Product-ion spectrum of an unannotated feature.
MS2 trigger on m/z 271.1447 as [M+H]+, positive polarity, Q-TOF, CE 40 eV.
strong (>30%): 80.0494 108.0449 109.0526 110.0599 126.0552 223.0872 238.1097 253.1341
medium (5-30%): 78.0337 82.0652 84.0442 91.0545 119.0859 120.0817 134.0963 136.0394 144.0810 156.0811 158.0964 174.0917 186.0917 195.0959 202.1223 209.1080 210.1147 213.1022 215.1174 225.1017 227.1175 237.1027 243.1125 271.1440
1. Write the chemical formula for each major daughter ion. 253.1341 C16H17N2O+; 238.1097 C15H14N2O+; 110.0599 C6H8NO+; 109.0526 C6H7NO+; 80.0494 C5H6N+
2. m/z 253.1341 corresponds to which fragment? C16H17N2O+
3. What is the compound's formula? C16H18N2O2
4. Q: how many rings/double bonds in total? 9
5. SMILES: CCc1cccc(C)c1NC(=O)c1ccn(C)c(=O)c1
